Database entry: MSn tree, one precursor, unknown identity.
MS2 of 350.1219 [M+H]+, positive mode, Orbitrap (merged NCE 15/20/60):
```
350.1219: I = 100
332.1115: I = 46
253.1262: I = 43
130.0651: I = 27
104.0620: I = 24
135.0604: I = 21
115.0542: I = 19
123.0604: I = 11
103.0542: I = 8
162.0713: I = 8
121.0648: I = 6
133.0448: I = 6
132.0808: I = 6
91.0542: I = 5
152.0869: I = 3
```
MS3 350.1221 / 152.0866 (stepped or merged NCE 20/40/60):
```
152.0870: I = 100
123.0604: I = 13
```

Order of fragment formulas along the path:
C18H21FNO3S+, minus C9H10O3S gives C9H11FN+
1. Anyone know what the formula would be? C18H20FNO3S
2. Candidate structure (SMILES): CS(=O)(=O)c1ccc(C(O)CN2CCc3ccc(F)cc3C2)cc1
